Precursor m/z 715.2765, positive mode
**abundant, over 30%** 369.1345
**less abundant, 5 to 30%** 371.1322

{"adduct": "[2M+Na]+", "formula": "C19H23ClN2O2", "rdbe": "9", "instrument": "Bruker timsTOF Pro 2", "collision_energy": "60 eV", "ccs": "250.8"}
